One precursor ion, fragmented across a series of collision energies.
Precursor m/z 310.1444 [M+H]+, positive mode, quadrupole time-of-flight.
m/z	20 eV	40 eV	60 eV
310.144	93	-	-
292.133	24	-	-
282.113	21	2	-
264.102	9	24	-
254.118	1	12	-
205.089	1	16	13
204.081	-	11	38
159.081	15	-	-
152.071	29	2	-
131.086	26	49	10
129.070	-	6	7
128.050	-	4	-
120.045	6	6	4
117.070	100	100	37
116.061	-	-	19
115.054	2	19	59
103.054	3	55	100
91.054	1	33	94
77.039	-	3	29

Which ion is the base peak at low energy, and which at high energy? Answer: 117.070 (C9H9+) and 103.054 (C8H7+), respectively.
{"formula": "C19H19NO3", "smiles": "c1cc(C(=O)OC)ccc1NC(=O)C1(c2ccccc2)CCC1"}
